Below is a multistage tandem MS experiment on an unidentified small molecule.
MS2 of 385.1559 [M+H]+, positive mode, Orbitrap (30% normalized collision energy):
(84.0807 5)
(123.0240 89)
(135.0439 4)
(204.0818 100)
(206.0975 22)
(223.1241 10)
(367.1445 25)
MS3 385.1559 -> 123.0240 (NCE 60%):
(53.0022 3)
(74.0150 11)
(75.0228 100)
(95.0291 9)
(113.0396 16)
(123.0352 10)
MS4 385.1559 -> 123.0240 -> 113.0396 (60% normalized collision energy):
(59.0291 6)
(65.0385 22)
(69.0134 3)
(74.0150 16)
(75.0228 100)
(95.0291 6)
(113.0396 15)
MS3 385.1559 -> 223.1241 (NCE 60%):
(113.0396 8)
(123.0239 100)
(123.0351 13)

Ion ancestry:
C21H22FN2O4+ -(C14H18N2O3)-> C7H4FO+
C21H22FN2O4+ -(C9H6O3)-> C12H16FN2O+
Q: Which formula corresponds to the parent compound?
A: C21H21FN2O4
Q: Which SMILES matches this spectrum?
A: O=C(Cc1cccc(C(=O)O)c1)NC1CCN(C(=O)c2ccccc2F)CC1
